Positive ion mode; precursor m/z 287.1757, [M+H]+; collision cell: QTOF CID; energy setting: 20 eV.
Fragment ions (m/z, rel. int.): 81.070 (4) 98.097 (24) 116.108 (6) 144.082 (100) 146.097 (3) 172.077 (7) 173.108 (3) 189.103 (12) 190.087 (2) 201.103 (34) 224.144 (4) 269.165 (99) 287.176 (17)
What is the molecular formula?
C17H22N2O2
Structure, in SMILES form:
Cc1cccc2[nH]cc(CC(=O)NCC3CCCC3O)c12
